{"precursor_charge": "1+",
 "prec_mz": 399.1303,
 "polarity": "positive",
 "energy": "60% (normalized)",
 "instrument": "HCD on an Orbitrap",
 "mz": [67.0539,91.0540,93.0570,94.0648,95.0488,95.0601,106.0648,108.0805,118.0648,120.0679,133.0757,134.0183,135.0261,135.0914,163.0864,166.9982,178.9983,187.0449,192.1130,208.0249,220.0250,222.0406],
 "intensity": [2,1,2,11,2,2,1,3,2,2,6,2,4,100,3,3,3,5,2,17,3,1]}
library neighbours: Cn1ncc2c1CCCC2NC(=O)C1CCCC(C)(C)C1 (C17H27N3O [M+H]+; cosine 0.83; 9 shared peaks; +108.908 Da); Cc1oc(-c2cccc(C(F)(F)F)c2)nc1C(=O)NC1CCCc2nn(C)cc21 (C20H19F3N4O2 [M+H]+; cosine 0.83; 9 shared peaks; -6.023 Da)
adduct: [M+H]+
formula: C20H22N4OS2
fragments: 220.0250 C11H10NS2+; 208.0249 C10H10NS2+; 187.0449 C11H9NS+; 163.0864 C9H11N2O+; 135.0914 C8H11N2+; 133.0757 C8H9N2+; 108.0805 C7H10N+; 94.0648 C6H8N+
groups: amide, thiophene, pyrazole, thiazole
smiles: c1(-c2csc(C)n2)cc2c(s1)CCN(C(=O)C1CCc3cnn(C)c3C1)C2
